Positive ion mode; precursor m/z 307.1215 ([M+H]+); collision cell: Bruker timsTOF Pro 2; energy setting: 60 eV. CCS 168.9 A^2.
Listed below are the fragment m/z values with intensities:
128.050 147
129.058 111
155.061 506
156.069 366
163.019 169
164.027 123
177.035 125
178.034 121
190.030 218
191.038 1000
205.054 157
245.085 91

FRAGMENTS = 205.054 C11H10ClN2+; 191.038 C10H8ClN2+; 164.027 C9H7ClN+; 156.069 C10H8N2+; 128.050 C9H6N+
FORMULA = C16H19ClN2O2
RDBE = 8
GROUPS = alcohol, methoxy, aniline nitrogen, benzene ring, pyridine, piperidine, aryl chloride
SMILES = COCC1(O)CCN(c2ccnc3c(Cl)cccc23)CC1
